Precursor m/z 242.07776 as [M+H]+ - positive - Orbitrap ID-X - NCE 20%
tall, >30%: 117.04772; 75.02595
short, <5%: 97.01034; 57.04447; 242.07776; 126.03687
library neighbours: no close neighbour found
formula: C10H15N3S2
fragments: 117.04772 C4H9N2S+, 97.01034 C5H5S+, 57.04447 C2H5N2+
smiles: CCSC1=NCN(Cc2cccs2)CN1
